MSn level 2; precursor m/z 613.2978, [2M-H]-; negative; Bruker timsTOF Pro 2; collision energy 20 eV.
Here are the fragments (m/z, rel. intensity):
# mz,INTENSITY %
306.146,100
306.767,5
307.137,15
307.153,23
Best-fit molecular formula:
C15H21N3O4
